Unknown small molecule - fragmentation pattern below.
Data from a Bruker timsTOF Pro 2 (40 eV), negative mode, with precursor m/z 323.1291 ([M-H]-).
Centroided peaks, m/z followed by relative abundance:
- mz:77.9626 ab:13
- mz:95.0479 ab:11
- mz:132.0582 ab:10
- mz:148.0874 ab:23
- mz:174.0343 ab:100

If [M-H]- is correct, the neutral compound is 323.1291 + 1.0073 = 324.1364 Da.
Accurate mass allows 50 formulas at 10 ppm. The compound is C13H20N6O2S (-1.4 ppm, 7 rings plus double bonds).
Key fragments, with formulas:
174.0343 C5H8N3O2S-, loss of C8H11N3
148.0874 C8H10N3-, loss of C5H9N3O2S
132.0582 C7H6N3-, loss of C6H13N3O2S
Parts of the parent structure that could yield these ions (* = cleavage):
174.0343 *N(*)S(=O)(=O)c1cn(C)c(C)n1
148.0874 *CCCCC(*)c1n[nH]c(C)n1
All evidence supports C13H20N6O2S with the connectivity C1CCC(c2n[nH]c(C)n2)N(S(=O)(=O)c2cn(C)c(C)n2)C1.
